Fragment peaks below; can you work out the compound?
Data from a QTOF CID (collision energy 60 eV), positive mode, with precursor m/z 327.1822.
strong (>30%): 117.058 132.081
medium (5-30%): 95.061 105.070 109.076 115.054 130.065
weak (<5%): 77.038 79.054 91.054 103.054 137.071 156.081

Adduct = [M+NH4]+
Neutral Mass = 309.1477
Precursor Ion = C18H23N4O2+
Fragments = 132.081 C9H10N+; 130.065 C9H8N+; 117.058 C8H7N+; 115.054 C9H7+; 105.070 C8H9+
Diagnostic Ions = 77.038 = phenyl
Formula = C18H19N3O2
Rdbe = 11
Groups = amide, aniline nitrogen, benzene ring
Smiles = CN(C)c1cccc(C(=O)N2c3ccccc3CC2C(N)=O)c1
